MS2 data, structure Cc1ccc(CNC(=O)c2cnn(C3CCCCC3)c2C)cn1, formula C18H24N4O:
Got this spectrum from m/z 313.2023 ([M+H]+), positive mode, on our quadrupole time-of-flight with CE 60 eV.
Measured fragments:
77.039 9 C6H5+
79.054 5
82.029 4
94.065 5 C6H8N+
106.065 43 C7H8N+
109.040 100 C5H5N2O+
121.076 5 C7H9N2+
123.092 9 C7H11N2+
149.071 3 C8H9N2O+
CCS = 189.5
